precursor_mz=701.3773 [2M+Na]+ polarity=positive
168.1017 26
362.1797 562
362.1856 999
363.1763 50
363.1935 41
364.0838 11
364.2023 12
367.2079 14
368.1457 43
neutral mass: 339.1947
formula: C20H25N3O2
smiles: COc1ccc(CNC(=O)N2CCC(c3ccccc3C)CC2)cn1
instrument: Bruker timsTOF Pro 2
collision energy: stepped 20/40/60 eV
